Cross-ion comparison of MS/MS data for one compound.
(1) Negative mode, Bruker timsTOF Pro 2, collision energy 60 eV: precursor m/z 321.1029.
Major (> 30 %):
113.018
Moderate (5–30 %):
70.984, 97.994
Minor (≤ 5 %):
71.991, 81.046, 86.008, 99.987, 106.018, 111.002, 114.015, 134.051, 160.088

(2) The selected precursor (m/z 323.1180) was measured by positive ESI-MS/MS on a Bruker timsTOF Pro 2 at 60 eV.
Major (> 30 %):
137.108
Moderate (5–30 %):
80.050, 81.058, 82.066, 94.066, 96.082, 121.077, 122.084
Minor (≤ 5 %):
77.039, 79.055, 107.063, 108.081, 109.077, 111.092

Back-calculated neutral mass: 322.1102 from 321.1029 as [M-H]-, 322.1107 from 323.1180 as [M+H]+.
Composition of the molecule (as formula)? C14H18N4O3S. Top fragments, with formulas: from the [M+H]+ precursor, 137.108 C8H13N2+; 122.084 C7H10N2+; 121.077 C7H9N2+; 94.066 C6H8N+; 80.050 C5H6N+. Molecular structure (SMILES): Cc1nn(C)c(C)c1C(C)C(=O)NCc1nc(C(=O)O)cs1.
